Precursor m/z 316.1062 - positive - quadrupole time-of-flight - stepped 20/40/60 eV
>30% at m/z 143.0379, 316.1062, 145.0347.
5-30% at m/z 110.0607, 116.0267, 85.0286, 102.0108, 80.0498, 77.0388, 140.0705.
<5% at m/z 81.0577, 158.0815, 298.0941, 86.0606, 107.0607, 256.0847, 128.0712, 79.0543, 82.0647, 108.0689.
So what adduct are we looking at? [M+H]+
Determine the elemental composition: C13H18ClN3O4
Give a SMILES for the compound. C1CN(C(=O)Cn2nc(C)c(Cl)c2C)CC(CC(=O)O)O1
